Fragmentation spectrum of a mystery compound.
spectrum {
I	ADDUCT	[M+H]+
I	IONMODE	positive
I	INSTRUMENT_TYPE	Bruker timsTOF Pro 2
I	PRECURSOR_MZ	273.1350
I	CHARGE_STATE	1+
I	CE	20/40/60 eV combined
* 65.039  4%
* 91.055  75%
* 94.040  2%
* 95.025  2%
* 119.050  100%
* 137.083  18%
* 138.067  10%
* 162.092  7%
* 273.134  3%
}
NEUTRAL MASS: 272.1273
PRECURSOR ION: C14H17N4O2+
FORMULA: C14H16N4O2
SMILES: n1ccc(C(=O)NCCNC(=O)c2ccccc2C)[nH]1
